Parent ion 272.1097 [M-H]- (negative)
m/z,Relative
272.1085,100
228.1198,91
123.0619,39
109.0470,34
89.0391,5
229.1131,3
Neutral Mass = 273.1165
Candidate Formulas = C16H16FNO2 (+1.7 ppm), C8H20FN3O4S (+4.1 ppm), C9H21F2N3S2 (+9.1 ppm); 21 CHNOPSFCl formulas within 10 ppm
Formula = C16H16FNO2
Rdbe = 9
Smiles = c1(C)ccc(F)c(CNCc2ccc(C(=O)O)cc2)c1
Instrument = Bruker timsTOF Pro 2
Collision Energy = 20 eV
Ccs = 168.6
